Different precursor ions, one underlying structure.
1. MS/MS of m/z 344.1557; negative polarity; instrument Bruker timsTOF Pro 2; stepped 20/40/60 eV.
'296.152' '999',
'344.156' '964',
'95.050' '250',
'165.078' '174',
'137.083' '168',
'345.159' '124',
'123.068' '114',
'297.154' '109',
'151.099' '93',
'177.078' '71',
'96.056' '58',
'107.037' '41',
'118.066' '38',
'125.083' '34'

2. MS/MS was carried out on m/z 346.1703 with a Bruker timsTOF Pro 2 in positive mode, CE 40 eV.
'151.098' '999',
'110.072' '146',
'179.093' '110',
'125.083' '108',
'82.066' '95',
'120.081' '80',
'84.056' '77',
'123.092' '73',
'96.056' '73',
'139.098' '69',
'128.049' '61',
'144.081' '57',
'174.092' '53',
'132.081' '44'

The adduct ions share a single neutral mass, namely 345.1630 from 344.1557 as [M-H]-, 345.1630 from 346.1703 as [M+H]+.
{"formula": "C17H23N5OS", "fragments": "from the [M-H]- precursor, 296.152 C16H18N5O-; 165.078 C7H9N4O-; 151.099 C7H11N4-; 137.083 C6H9N4-; 123.068 C5H7N4-", "smiles": "CSCCc1ccccc1NC(=O)C1Cn2c(C)nnc2CN1C", "name": "3,7-dimethyl-N-{2-[2-(methylsulfanyl)ethyl]phenyl}-5H,6H,7H,8H-[1,2,4]triazolo[4,3-a]pyrazine-6-carboxamide"}
